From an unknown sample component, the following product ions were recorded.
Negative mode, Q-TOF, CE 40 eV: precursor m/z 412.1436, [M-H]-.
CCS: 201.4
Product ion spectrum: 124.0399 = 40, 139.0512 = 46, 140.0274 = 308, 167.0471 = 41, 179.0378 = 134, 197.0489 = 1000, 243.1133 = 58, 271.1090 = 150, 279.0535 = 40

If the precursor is [M-H]-, then M = 412.1436 + 1.0073 = 413.1509 Da.
Formula: C22H24ClN3O3, +0.6 ppm, RDBE 12 (one of 144 candidates at 10 ppm).
Fragment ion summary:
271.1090 C15H15N2O3-, loss of C7H8ClN
243.1133 C14H15N2O2-, loss of C8H8ClNO
197.0489 C9H10ClN2O-, loss of C13H13NO2
179.0378 C9H8ClN2-, loss of C13H15NO3
140.0274 C7H7ClN-, loss of C15H16N2O3
Give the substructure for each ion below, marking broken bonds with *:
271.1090 *C(=O)CNC(=O)C1CC(=O)N(CCc2ccccc2)C1
243.1133 *CNC(=O)C1CC(=O)N(CCc2ccccc2)C1
197.0489 *NCC(=O)Nc1cccc(Cl)c1C
140.0274 *Nc1cccc(Cl)c1C
Candidate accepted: Cc1c(Cl)cccc1NC(=O)CNC(=O)C1CC(=O)N(CCc2ccccc2)C1, C22H24ClN3O3.
